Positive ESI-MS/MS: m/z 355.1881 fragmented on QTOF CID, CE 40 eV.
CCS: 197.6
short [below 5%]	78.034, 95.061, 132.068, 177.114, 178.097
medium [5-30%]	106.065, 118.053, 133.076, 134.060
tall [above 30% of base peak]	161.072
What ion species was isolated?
[M+H]+
What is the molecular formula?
C18H22N6O2
Groups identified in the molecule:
amide; lactam; aniline nitrogen; pyridine; pyrazole
Which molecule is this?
6-(cyclopropylamino)-N-[(3S)-2-(1-methyl-1H-pyrazol-4-yl)-6-oxopiperidin-3-yl]pyridine-3-carboxamide
Deduced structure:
O=C1CCC(NC(=O)c2ccc(NC3CC3)nc2)C(c2cnn(C)c2)N1
